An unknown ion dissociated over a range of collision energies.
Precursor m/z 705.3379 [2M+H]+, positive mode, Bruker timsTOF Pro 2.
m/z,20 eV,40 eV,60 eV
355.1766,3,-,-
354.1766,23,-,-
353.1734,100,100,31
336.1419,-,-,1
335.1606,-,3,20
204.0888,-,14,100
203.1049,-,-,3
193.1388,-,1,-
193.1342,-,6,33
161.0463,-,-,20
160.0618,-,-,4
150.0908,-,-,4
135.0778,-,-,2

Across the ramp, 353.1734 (C18H21N6O2+) is the base peak at the low end and 204.0888 (C9H10N5O+) at the high end.
{"fragments": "353.1734 C18H21N6O2+, 335.1606 C18H19N6O+, 204.0888 C9H10N5O+, 193.1342 C11H17N2O+, 161.0463 C7H5N4O+", "formula": "C18H20N6O2", "smiles": "COc1ccccc1C1CN(C(=O)Cc2nc3ncccn3n2)CCN1"}
